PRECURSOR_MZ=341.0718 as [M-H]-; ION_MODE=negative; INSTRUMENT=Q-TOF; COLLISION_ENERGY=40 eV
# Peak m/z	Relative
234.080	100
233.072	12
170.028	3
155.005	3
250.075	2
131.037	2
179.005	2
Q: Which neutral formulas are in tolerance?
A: C16H14N4O3S (+1.2 ppm), C14H21Cl2FO4 (-3.0 ppm), C11H20ClF4O3P (+4.7 ppm), C18H15ClN2O3 (+5.7 ppm), C19H16FO3P (-8.9 ppm); 102 CHNOPSFCl formulas within 10 ppm
Q: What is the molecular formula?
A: C16H14N4O3S
Q: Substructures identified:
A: amide; sulfone; benzene ring
Q: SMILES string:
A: CS(=O)(=O)c1ccc(NC(=O)c2ccccc2-n2ccnn2)cc1
Q: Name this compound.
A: N-(4-methanesulfonylphenyl)-2-(1H-1,2,3-triazol-1-yl)benzamide
